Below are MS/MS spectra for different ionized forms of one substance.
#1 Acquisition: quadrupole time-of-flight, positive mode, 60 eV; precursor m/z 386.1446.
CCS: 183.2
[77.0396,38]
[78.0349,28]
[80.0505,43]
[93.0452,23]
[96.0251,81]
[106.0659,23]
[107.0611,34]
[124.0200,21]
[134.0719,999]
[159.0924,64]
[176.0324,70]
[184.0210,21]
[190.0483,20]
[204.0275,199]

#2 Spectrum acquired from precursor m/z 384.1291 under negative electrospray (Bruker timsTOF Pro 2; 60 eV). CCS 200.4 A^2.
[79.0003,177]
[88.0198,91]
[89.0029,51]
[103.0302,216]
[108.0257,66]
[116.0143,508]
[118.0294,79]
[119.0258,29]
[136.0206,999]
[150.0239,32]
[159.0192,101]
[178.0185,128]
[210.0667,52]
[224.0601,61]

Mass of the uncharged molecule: 385.1373 from 386.1446 as [M+H]+, 385.1364 from 384.1291 as [M-H]-.
{"formula": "C16H18F3N5O3", "fragments": "from the [M+H]+ precursor, 204.0275 C8H5F3NO2+, 176.0324 C7H5F3NO+", "smiles": "c1ccc(C(=O)NC2CCc3nc(COC)nn3C2)c(OCC(F)(F)F)n1"}
